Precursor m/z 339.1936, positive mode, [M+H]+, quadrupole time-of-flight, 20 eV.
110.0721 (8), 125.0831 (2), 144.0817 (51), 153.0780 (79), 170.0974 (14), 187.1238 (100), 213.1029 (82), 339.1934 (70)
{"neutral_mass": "338.1855", "candidate_formulas": "C18H22N6O (+2.4 ppm), C10H26N8O3S (+4.3 ppm), C17H26N2O5 (+6.4 ppm), C16H32Cl2N2O (-8.4 ppm); 35 CHNOPSFCl formulas within 10 ppm", "formula": "C18H22N6O", "groups": "urea, benzene ring, indole", "smiles": "CCc1nc(CNC(=O)N2CCCn3c(cc4ccccc43)C2)n[nH]1"}
